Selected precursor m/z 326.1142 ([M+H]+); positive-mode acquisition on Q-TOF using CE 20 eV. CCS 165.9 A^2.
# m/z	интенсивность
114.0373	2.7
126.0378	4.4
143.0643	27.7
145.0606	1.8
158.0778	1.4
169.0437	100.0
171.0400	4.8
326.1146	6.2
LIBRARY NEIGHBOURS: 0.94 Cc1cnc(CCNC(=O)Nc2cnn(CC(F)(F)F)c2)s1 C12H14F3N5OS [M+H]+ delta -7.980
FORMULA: C15H17F2N3OS
SMILES: Cc1cnc(CCNC(=O)NCCc2cc(F)cc(F)c2)s1
